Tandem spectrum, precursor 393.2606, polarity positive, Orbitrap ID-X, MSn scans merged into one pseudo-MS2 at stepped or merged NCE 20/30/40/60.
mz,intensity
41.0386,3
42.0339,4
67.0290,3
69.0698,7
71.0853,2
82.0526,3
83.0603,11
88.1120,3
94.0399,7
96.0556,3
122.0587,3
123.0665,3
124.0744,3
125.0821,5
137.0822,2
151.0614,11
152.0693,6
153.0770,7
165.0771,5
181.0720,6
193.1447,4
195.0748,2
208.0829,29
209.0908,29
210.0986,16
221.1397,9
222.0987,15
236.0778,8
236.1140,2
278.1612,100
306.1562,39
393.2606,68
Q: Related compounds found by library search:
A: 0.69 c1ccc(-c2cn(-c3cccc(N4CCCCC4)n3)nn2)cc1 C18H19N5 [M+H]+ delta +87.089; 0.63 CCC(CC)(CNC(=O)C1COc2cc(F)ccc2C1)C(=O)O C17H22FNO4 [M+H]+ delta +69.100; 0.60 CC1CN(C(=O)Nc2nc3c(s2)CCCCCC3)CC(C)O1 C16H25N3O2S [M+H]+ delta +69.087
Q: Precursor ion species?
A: [M+H]+
Q: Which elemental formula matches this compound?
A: C19H32N6O3
Q: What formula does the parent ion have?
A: C19H33N6O3+
Q: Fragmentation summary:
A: 306.1562 C14H20N5O3+; 278.1612 C13H20N5O2+; 209.0908 C8H11N5O2+
Q: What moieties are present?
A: amide; imidazole; pyrimidine
Q: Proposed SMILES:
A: CC(C)CCNC(=O)Cn1c(NCCC(C)C)nc2c1c(=O)n(C)c(=O)n2C
